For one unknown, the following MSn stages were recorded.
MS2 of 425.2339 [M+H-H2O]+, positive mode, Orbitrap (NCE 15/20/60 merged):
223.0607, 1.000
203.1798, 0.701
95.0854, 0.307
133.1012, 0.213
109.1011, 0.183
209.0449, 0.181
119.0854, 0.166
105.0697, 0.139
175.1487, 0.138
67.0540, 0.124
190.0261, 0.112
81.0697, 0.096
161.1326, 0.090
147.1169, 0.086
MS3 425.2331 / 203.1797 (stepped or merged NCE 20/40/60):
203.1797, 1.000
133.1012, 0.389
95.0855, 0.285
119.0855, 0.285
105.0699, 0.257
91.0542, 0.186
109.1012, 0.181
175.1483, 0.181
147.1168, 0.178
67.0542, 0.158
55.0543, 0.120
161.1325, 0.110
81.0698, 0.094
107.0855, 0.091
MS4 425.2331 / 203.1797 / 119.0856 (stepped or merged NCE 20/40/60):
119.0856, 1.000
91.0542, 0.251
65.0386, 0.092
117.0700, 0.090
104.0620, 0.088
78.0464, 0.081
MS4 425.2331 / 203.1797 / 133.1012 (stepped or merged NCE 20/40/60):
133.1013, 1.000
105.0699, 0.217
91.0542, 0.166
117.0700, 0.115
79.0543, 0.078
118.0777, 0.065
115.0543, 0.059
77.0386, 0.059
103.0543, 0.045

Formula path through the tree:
C26H33O5+, minus C11H10O5 gives C15H23+, minus C6H12 gives C9H11+
C26H33O5+, minus C11H10O5 gives C15H23+, minus C5H10 gives C10H13+
formula	C26H34O6
np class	Shikimates and Phenylpropanoids > Coumarins > Simple coumarins
smiles	C1(COc2c(OC)cc3ccc(=O)oc3c2OC)C(C)=CCC2C(C)(C)C(O)CCC12C
reported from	Achillea pseudopectinata, Achillea ochroleuca
